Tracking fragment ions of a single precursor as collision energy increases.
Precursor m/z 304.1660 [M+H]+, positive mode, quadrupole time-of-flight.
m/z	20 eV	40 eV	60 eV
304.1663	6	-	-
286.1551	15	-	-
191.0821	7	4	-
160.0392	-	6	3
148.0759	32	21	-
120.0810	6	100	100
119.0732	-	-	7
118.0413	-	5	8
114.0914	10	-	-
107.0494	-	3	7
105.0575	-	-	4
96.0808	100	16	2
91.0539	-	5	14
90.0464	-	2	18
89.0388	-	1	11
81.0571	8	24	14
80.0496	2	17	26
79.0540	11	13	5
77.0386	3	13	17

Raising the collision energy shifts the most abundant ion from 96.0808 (C6H10N+) to 120.0810 (C8H10N+).
1. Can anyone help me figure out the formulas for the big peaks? 286.1551 C16H20N3O2+; 148.0759 C9H10NO+; 120.0810 C8H10N+; 96.0808 C6H10N+; 91.0539 C7H7+; 90.0464 C7H6+; 89.0388 C7H5+; 81.0571 C5H7N+
2. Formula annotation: C16H21N3O3
3. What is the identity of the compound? 3-cyclopropyl-3-hydroxy-N-{[4-(methylcarbamoyl)phenyl]methyl}azetidine-1-carboxamide
4. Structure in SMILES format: CNC(=O)c1ccc(CNC(=O)N2CC(O)(C3CC3)C2)cc1
